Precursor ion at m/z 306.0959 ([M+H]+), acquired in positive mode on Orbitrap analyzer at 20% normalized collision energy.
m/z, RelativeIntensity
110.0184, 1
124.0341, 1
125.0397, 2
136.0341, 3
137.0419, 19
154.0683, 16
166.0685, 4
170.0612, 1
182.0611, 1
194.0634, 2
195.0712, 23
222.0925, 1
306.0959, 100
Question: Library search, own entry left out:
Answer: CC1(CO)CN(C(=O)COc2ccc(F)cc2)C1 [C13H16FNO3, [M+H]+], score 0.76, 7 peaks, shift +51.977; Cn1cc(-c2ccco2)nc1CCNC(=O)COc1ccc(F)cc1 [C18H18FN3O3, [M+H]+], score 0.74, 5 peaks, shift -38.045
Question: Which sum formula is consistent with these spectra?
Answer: C16H16FNO2S
Question: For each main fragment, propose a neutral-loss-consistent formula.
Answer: 195.0712 C10H13NOS+; 166.0685 C9H12NS+; 154.0683 C8H12NS+; 137.0419 C8H9S+
Question: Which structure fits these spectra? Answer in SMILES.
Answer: O=C(COc1ccc(F)cc1)N1CCC(c2ccsc2)C1
